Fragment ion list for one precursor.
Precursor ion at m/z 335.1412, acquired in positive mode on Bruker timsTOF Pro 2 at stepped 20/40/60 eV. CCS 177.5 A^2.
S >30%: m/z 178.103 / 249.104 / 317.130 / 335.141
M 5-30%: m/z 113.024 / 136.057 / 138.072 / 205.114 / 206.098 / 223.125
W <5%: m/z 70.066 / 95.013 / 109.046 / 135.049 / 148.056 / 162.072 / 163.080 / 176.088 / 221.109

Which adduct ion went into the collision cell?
[M+H]+
Predicted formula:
C17H19FN2O4
Functional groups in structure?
carboxylic acid; amide; lactam; benzene ring; aryl fluoride
Inferred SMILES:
c1c(C)ccc(F)c1N1CCCC(NC(=O)C2(C(=O)O)CC2)C1=O
